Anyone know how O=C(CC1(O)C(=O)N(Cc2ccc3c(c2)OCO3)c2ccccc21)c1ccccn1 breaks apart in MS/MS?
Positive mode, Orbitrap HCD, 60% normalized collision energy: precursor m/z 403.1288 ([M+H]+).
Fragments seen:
**large (> 30 %)** 135.0436 [C8H7O2+]
**medium (5–30 %)** 96.0440 / 122.0596 [C7H8NO+]
**small (≤ 5 %)** 79.0538 [C6H7+]
